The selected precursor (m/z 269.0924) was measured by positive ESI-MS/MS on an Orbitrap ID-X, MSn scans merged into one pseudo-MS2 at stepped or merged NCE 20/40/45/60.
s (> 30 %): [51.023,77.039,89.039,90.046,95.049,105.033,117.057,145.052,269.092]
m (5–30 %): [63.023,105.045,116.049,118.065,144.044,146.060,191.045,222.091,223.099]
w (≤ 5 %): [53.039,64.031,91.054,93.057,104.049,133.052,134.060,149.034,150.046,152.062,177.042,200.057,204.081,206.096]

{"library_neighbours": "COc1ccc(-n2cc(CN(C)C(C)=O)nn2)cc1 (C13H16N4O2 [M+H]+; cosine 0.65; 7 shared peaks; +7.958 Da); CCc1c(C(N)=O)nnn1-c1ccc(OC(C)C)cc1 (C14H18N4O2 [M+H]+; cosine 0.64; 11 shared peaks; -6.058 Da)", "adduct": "[M+H]+", "candidate_formulas": "C15H12N2O3 (+1.2 ppm), C13H14F2N2S (+2.0 ppm), C7H16N4O5S (+3.7 ppm); 15 CHNOPSFCl formulas within 5 ppm", "formula": "C15H12N2O3", "precursor_ion": "C15H13N2O3+", "diagnostic_ions": "105.033 = benzoyl; 77.039 = phenyl", "smiles": "O=C(C=CNc1cccc([N+](=O)[O-])c1)c1ccccc1"}
